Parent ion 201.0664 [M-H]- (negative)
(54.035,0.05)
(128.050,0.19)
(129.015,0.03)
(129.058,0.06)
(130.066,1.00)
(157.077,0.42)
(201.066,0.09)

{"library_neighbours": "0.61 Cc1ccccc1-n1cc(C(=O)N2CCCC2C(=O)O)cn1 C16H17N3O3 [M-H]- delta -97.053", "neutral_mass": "202.0742", "candidate_formulas": "C8H14ClF3 (+0.3 ppm), C6H11ClN6 (+1.5 ppm), C11H10N2O2 (-2.7 ppm), C6H10F4N2O (+3.7 ppm)", "formula": "C11H10N2O2", "precursor_ion": "C11H9N2O2-", "fragments": "157.077 C10H9N2-, 128.050 C9H6N-", "neutral_losses": "CO2 (carbon dioxide) to 157.077", "smiles": "O=C(O)Cc1cnn(-c2ccccc2)c1", "name": "(1-phenyl-1H-pyrazol-4-yl)acetic acid", "instrument": "Orbitrap ID-X, MSn scans merged into one pseudo-MS2", "collision_energy": "NCE 15/20/40/60 merged"}
